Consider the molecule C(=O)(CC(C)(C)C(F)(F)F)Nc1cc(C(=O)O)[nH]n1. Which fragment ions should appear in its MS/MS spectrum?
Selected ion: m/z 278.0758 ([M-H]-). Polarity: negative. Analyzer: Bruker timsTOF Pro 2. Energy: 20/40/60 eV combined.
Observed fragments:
large [>30%]: 193.0597 278.0765 [C10H11F3N3O3-]
medium [5-30%]: 82.0419 234.0865 [C9H11F3N3O-]
small [<5%]: 65.0156 105.0462 151.0373 [C6H6F3O-] 153.0466 168.0646 [C6H9F3NO-]
CCS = 154.0
